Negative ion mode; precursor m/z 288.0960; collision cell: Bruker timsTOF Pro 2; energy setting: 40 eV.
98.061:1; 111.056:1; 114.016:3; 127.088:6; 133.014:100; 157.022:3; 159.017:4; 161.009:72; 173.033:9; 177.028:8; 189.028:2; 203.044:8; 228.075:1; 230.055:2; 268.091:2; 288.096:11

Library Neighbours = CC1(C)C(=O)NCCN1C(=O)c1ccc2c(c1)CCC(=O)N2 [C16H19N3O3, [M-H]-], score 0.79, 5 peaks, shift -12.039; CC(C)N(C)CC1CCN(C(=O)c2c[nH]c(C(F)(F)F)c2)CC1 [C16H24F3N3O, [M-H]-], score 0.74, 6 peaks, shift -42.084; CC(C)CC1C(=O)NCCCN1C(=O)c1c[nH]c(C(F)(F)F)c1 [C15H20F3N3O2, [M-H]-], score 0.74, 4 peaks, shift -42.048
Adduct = [M-H]-
Candidate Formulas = C12H14F3N3O2 (-1.9 ppm), C9H21ClFN3O2S (+2.0 ppm), C9H15F4N3O3 (-5.8 ppm), C9H16ClN7O2 (-7.3 ppm), C9H18ClF2N3O3 (+9.7 ppm); 31 CHNOPSFCl formulas within 10 ppm
Formula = C12H14F3N3O2
Rdbe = 6
Smiles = CC1(C)C(=O)NCCN1C(=O)c1c[nH]c(C(F)(F)F)c1
Name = 3,3-dimethyl-4-[5-(trifluoromethyl)-1H-pyrrole-3-carbonyl]piperazin-2-one
